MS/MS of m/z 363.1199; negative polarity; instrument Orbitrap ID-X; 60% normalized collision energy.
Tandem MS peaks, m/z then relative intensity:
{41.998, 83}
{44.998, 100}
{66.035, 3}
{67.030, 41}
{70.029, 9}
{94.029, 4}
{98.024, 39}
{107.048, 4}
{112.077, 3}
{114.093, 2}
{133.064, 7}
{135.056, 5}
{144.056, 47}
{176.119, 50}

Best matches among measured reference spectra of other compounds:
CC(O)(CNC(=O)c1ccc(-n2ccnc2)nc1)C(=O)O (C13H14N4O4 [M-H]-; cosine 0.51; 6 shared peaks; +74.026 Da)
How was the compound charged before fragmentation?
[M-H]-
Give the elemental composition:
C18H16N6O3
Canonical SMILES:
O=C(CCc1nc(-c2ccco2)no1)NCc1ccnc(-n2ccnc2)c1
